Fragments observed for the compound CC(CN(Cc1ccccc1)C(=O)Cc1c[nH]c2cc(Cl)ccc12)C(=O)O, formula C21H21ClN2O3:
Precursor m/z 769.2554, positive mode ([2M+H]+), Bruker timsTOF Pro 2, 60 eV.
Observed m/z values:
91.055:0.30 = C7H7+ | 104.071:0.14 = C4H10NO2+ | 164.026:0.29 = C9H7ClN+ | 176.109:0.13 = C11H14NO+ | 194.118:0.35 = C11H16NO2+ | 254.073:1.00
Ion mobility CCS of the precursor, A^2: 271.6
